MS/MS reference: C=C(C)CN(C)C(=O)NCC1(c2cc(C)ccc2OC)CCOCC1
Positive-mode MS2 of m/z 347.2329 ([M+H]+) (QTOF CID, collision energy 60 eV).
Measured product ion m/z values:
           m/e  Rel. Int. [%]     assignment
       86.0968             71        C5H12N+
      105.0705            100          C8H9+
      112.0765             32       C6H10NO+
      128.0632             45         C10H8+
      129.0701             42         C10H9+
      135.0811             37        C9H11O+
      143.0863             43        C11H11+
      145.0655             48        C10H9O+
      158.0736             45       C11H10O+
      159.0815             43       C11H11O+
      160.0888             37       C11H12O+
      171.0814             53       C12H11O+
